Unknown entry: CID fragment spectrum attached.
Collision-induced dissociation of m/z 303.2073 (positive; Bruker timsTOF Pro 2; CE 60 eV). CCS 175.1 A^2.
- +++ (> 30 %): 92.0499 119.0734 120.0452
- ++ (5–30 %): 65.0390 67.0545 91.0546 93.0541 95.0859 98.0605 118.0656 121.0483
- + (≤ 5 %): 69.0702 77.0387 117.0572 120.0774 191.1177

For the [M+H]+ case the neutral comes to 303.2073 - 1.0073 = 302.2000 Da.
Candidates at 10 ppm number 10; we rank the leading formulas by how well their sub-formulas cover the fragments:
C18H26N2O2 +2.0 ppm, 94%
C11H23FN8O +7.1 ppm, 69%
C11H26N8S -0.3 ppm, 62%
In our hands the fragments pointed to C18H26N2O2: +2.0 ppm, RDBE 7.
Explaining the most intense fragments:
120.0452 C7H6NO+, loss of C11H21NO
119.0734 C8H9N+, loss of C10H18NO2
118.0656 C8H8N+, loss of C10H19NO2
98.0605 C5H8NO+, loss of C13H19NO
92.0499 C6H6N+, loss of C12H21NO2
Possible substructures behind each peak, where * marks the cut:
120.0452 *Nc1cccc(C(*)=O)c1
119.0734 *c1cccc(NC(*)C)c1
118.0656 *c1cccc(NC(*)C)c1
98.0605 *C(=O)N1CCCC1
Identified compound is N-[1-(oxan-4-yl)ethyl]-3-(pyrrolidine-1-carbonyl)aniline; C18H26N2O2; c1(NC(C)C2CCOCC2)cccc(C(=O)N2CCCC2)c1
